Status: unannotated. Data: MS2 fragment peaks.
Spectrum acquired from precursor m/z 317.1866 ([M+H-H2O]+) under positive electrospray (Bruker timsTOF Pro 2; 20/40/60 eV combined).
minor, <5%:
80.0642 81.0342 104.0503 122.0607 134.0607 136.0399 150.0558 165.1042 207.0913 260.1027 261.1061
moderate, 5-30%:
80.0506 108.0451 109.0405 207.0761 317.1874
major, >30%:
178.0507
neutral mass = 334.1893
precursor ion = C18H25N2O3+
fragments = 207.0761 C10H11N2O3+; 178.0507 C9H8NO3+; 165.1042 C9H13N2O+; 150.0558 C8H8NO2+; 136.0399 C7H6NO2+; 122.0607 C7H8NO+; 108.0451 C6H6NO+; 80.0506 C5H6N+
formula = C18H26N2O4
rdbe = 7
groups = amide; phenol; alcohol; benzene ring
smiles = CC(=O)Nc1ccc(O)c(C(=O)NCC(C)(C)C2(O)CCCC2)c1
